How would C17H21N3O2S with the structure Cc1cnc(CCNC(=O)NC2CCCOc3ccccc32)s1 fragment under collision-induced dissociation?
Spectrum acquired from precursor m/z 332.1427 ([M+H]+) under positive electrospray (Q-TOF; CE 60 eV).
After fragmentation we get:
strong (>30%): 73.0107 91.0544 107.0493 114.0372 126.0374 132.0572
medium (5-30%): 119.0860 147.0804
CCS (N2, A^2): 179.9
